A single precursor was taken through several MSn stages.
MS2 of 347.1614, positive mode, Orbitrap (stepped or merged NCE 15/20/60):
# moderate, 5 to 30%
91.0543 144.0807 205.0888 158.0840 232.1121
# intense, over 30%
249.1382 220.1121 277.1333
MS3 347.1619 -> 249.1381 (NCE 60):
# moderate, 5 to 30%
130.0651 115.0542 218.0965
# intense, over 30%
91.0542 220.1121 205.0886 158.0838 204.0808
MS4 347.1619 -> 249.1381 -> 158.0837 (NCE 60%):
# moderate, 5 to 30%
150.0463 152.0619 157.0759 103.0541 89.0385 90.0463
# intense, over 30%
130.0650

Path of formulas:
C19H19N6O+ -(C2H2N4O)-> C17H17N2+ -(C7H7)-> C10H10N2+
adduct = [M+H]+
formula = C19H18N6O
smiles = O=C(NCCc1c[nH]c2ccccc12)C(c1ccccc1)n1cnnn1
name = EiM08-18158
